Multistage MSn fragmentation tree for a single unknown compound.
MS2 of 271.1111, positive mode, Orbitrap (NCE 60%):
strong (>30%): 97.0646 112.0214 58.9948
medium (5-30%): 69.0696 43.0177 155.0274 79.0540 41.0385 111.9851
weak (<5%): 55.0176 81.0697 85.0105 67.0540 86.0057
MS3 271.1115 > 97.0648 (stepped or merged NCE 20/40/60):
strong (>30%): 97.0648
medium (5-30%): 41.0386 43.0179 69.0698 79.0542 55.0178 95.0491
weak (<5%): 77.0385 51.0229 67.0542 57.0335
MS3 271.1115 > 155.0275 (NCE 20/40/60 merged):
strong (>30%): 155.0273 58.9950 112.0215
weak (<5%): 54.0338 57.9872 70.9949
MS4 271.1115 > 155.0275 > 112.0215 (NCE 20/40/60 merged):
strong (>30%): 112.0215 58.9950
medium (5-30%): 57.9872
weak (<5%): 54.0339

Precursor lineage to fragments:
C12H19N2O3S+ -(C6H10N2O2S)-> C6H9O+
C12H19N2O3S+ -(C6H12O2)-> C6H7N2OS+ -(CHNO)-> C5H6NS+
Which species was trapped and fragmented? [M+H]+. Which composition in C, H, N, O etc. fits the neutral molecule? C12H18N2O3S. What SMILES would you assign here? CC(O)c1ncc(C(=O)NC2(C)CCOCC2)s1.
